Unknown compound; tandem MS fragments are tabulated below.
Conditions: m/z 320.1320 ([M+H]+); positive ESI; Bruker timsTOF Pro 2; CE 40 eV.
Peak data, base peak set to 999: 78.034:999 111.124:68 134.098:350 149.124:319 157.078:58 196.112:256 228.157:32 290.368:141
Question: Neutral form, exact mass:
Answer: 319.1242
Question: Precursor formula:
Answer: C17H22NO3S+
Question: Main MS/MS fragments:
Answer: 134.098 C9H12N+
Question: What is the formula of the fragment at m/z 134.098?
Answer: C9H12N+
Question: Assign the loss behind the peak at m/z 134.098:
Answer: C8H10O3S
Question: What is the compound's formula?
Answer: C17H21NO3S
Question: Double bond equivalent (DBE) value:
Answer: 8
Question: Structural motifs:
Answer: methoxy; aniline nitrogen; sulfonamide; benzene ring
Question: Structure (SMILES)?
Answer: c1(S(=O)(=O)N(CC)c2cc(C)ccc2C)ccccc1OC
